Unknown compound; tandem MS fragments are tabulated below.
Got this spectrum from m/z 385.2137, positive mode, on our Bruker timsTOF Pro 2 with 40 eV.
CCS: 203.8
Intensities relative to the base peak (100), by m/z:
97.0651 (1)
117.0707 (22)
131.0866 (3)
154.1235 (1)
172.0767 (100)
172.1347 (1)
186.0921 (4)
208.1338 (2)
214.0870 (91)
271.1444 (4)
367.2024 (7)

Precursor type [M+NH4]+; M(neutral) = 385.2137 - 18.0338 = 367.1799 Da.
Mass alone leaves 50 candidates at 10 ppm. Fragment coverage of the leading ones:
C19H26FNO5 +1.0 ppm, 98%
C15H25N7O2S +2.3 ppm, 100%
C20H22FN5O -2.6 ppm, 99%
C22H25NO4 +4.1 ppm, 100%
Candidates C20H22FN5O and C22H25NO4 explain the spectrum equally; C20H22FN5O is correct (-2.6 ppm, RDBE 12).
Can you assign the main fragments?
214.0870 C11H10N4O+, loss of C9H16FN2
186.0921 C12H12NO+, loss of C8H14FN5
172.0767 C11H10NO+, loss of C9H16FN5
Identified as Cc1nc2ccc(NC(=O)C3CCCCN3Cc3ccc(F)cc3)cn2n1 (molecular formula C20H22FN5O).
